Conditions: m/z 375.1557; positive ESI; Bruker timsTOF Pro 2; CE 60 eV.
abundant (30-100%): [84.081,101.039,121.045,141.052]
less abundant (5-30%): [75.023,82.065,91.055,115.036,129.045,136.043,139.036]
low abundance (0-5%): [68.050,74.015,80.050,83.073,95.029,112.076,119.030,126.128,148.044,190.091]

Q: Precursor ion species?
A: [M+H]+
Q: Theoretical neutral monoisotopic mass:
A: 374.1476
Q: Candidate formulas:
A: C17H24F2N2O3S (+2.3 ppm), C14H23ClN6O4 (+4.0 ppm), C15H32ClO4PS (+9.8 ppm); 104 CHNOPSFCl formulas within 10 ppm
Q: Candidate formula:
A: C17H24F2N2O3S
Q: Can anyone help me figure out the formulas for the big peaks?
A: 141.052 C8H7F2+, 101.039 C8H5+, 84.081 C5H10N+
Q: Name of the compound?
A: N-[1-(3,4-difluorophenyl)ethyl]-1-(propane-1-sulfonyl)piperidine-3-carboxamide
Q: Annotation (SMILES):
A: CCCS(=O)(=O)N1CCCC(C(=O)NC(C)c2ccc(F)c(F)c2)C1
